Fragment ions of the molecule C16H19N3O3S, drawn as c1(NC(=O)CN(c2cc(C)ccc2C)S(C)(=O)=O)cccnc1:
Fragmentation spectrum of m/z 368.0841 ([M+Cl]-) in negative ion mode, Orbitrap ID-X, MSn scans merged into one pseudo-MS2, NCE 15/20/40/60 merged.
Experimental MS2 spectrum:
MZ	Abundance
60.9752	0.02
63.9623	0.05
66.0349	0.02
78.9858	0.08
93.0458	1.00
120.0819	0.03
130.0662	0.06
160.0768	0.03
238.0543	0.08
254.1299	0.78
332.1070	0.57
